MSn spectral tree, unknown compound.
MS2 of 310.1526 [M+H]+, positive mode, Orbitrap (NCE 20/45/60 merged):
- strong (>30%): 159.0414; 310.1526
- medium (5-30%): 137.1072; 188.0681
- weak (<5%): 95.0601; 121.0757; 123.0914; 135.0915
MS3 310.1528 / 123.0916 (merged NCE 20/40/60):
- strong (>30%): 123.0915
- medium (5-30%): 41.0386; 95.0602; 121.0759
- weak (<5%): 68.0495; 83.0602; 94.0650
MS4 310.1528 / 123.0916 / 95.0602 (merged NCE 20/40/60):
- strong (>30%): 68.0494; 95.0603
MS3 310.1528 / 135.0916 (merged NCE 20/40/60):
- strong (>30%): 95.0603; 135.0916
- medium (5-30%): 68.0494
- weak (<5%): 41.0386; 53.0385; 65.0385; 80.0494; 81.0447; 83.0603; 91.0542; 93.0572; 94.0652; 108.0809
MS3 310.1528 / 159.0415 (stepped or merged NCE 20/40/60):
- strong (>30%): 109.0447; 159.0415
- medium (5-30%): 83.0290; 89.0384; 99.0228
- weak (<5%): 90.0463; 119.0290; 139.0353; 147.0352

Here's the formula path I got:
C16H19F3N3+, minus C9H8F3N gives C7H11N2+, minus C2H4 gives C5H7N2+
C16H19F3N3+, minus C8H8F3N gives C8H11N2+
C16H19F3N3+, minus C8H13N3 gives C8H6F3+
{"formula": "C16H18F3N3", "smiles": "n1(CC2CN(Cc3ccc(C(F)(F)F)cc3)C2)cc(C)cn1", "name": "4-methyl-1-[(1-{[4-(trifluoromethyl)phenyl]methyl}azetidin-3-yl)methyl]-1H-pyrazole"}
